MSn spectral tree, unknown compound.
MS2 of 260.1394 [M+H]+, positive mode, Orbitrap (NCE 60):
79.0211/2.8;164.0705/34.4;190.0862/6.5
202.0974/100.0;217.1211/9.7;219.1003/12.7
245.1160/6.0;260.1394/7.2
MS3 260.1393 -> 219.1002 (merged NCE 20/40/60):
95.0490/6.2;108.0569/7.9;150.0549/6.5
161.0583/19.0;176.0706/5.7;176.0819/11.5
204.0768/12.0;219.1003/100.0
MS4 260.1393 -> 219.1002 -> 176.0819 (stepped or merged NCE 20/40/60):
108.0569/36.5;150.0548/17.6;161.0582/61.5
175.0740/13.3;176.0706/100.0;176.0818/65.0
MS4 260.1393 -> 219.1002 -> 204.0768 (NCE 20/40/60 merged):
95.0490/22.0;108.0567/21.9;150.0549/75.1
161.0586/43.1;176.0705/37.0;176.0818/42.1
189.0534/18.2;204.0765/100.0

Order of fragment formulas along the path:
C14H18N3O2+ -(C3H5)-> C11H13N3O2+ -(C2H3O)-> C9H10N3O+
C14H18N3O2+ -(C3H5)-> C11H13N3O2+ -(CH3)-> C10H10N3O2+
Chemical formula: C14H17N3O2. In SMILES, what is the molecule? COc1cc(OC)cc(-c2nnc3n2CCCC3)c1.
